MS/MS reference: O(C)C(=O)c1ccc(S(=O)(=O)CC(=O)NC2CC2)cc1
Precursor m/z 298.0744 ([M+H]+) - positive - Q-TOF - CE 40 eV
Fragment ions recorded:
74.017 3 C6H2+
75.024 10 C6H3+
77.039 10 C6H5+
92.026 2 C6H4O+
103.019 59 C7H3O+
107.050 4 C7H7O+
119.014 9 C7H3O2+
120.022 25 C7H4O2+
121.029 2 C7H5O2+
135.045 100 C8H7O2+
153.056 6
163.051 25
CCS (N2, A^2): 169.3
